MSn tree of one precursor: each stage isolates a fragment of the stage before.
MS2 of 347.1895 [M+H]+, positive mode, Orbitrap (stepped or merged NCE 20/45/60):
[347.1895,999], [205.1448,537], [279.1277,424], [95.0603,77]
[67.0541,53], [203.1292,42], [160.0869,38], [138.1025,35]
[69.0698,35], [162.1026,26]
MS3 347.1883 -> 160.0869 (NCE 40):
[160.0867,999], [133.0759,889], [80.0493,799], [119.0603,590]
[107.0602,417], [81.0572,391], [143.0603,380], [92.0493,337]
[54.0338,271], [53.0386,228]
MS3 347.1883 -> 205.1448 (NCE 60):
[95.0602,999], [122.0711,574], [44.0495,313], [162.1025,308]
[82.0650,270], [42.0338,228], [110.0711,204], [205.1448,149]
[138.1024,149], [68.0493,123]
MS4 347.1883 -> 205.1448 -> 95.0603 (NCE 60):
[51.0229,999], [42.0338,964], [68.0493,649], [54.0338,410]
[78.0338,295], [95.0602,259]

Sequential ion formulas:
C18H27N4OS+ -(C9H17NOS)-> C9H10N3+
C18H27N4OS+ -(C7H10OS)-> C11H17N4+ -(C6H10N2)-> C5H7N2+
Formula	C18H26N4OS
Smiles	Cc1ccc(N2CC3CN(C(=O)CSC4CCCC4)CC3C2)nn1
